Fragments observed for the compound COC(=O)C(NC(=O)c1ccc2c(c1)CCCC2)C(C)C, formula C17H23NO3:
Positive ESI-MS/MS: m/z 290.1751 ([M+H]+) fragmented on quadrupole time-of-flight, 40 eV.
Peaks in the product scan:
strong (>30%): 159.0812
medium (5-30%): 91.0554 116.0626 129.0707 131.0865
weak (<5%): 115.0552
